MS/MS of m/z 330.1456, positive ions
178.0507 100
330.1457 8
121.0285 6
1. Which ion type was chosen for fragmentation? [M+H]+
2. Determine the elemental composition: C17H19N3O4
3. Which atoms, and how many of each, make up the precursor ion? C17H20N3O4+
4. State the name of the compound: 2-{4-[2-(5-methyl-1,2-oxazol-3-yl)pyrrolidine-1-carbonyl]phenoxy}acetamide
5. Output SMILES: O(CC(N)=O)c1ccc(C(=O)N2CCCC2c2cc(C)on2)cc1
6. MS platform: Bruker timsTOF Pro 2
7. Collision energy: 20 eV
8. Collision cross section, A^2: 182.1
